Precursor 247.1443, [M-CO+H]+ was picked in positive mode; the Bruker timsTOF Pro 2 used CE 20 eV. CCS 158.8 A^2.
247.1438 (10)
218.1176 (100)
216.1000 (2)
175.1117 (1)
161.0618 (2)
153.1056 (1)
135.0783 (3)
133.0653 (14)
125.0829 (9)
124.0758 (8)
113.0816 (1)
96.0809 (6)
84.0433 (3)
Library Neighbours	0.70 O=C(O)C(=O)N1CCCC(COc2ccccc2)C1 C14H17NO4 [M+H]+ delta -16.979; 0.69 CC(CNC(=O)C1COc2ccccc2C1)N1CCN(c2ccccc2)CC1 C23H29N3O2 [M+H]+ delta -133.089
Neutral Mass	274.1317
Formula	C15H18N2O3
Fragments	218.1176 C13H16NO2+, 133.0653 C9H9O+, 125.0829 C7H11NO+, 124.0758 C7H10NO+, 96.0809 C6H10N+
Groups	amide, lactam, benzene ring, piperazine
Smiles	CC1CN(C(=O)C2(Oc3ccccc3)CC2)CC(=O)N1
